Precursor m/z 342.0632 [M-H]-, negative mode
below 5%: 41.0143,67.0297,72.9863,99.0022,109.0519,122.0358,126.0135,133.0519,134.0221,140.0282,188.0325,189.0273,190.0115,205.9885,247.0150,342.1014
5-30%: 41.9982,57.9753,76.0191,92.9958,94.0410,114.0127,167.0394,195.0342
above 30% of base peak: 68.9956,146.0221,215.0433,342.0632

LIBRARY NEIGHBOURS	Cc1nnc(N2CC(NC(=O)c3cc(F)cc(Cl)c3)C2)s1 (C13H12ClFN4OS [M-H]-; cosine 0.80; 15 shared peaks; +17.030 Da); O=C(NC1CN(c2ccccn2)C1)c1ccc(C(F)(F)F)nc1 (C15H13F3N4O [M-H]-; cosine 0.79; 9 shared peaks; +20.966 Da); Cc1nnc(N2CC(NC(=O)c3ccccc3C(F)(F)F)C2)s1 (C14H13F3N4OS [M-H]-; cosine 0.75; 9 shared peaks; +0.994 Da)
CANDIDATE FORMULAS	C9H15ClFN5O6 (+2.9 ppm), C13H12F3N5OS (-2.9 ppm), C11H15F2NO9 (-2.9 ppm); 44 CHNOPSFCl formulas within 5 ppm
FORMULA	C13H12F3N5OS
FRAGMENTS	215.0433 C9H6F3N2O-, 195.0342 C7H7N4OS-, 167.0394 C6H7N4S-, 146.0221 C6H3F3N-, 114.0127 C3H4N3S-, 76.0191 C5H2N-, 68.9956 CF3-, 41.9982 CNO-
DIAGNOSTIC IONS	41.9982 = cyanate
GROUPS	amide, pyridine, trifluoromethyl
SMILES	Cc1nnc(N2CC(NC(=O)c3ccc(C(F)(F)F)nc3)C2)s1
NAME	N-[1-(5-Methyl-1,3,4-thiadiazol-2-yl)azetidin-3-yl]-6-(trifluoromethyl)pyridine-3-carboxamide
INSTRUMENT	Orbitrap ID-X, MSn scans merged into one pseudo-MS2
COLLISION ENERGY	NCE 20/30/40/60 merged
